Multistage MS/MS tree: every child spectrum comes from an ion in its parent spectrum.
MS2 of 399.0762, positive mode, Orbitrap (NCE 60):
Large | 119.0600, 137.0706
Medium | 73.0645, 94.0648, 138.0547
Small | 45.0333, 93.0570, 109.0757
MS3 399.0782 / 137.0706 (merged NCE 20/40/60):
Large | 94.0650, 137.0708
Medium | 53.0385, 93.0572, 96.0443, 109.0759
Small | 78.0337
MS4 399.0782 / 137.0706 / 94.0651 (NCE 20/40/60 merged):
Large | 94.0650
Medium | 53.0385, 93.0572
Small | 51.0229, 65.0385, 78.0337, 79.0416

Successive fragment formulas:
C17H20ClN2O5S+, minus C10H11ClO4S gives C7H9N2O+, minus CHNO gives C6H8N+
1. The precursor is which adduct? [M+H]+
2. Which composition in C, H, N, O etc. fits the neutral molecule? C17H19ClN2O5S
3. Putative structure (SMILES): COCC(C)Oc1ccc(Cl)cc1S(=O)(=O)NC(=O)c1ccnc(C)c1
